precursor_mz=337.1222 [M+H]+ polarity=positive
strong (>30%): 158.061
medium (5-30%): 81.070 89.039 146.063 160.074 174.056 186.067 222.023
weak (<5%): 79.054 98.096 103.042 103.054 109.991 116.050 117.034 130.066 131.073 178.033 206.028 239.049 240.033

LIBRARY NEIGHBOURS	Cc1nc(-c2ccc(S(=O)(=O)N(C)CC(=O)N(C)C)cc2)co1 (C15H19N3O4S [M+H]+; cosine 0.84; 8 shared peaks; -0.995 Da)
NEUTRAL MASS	336.1144
CANDIDATE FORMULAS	C8H22ClFN6O3S (+0.8 ppm), C16H20N2O4S (+1.6 ppm), C15H22ClFO5 (+2.8 ppm); 77 CHNOPSFCl formulas within 10 ppm
FORMULA	C16H20N2O4S
FRAGMENTS	158.061 C10H8NO+, 146.063 C6H12NOS+, 81.070 C6H9+
SMILES	Cc1nc(-c2ccc(S(=O)(=O)NCC3CCCCO3)cc2)co1
INSTRUMENT	Bruker timsTOF Pro 2
COLLISION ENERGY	40 eV
CCS	192.2
